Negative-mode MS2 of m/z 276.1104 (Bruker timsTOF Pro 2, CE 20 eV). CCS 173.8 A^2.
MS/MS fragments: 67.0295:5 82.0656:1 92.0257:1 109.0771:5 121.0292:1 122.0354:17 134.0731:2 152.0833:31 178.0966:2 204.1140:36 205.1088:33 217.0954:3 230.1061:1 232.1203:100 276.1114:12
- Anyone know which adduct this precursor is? [M-H]-
- Monoisotopic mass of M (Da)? 277.1175
- Precursor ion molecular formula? C12H14N5O3-
- Which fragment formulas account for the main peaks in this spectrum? 232.1203 C11H14N5O-; 152.0833 C7H10N3O-; 122.0354 C5H4N3O-; 109.0771 C6H9N2-; 67.0295 C3H3N2-
- Fragment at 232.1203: C11H14N5O-
- Loss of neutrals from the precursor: CO2 (carbon dioxide) to 232.1203
- Which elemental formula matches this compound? C12H15N5O3
- How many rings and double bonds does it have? 8
- functional_groups: carboxylic acid; amide; pyrazole
- Molecular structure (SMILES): CCCn1nccc1C(=O)Nc1cnn(CC(=O)O)c1
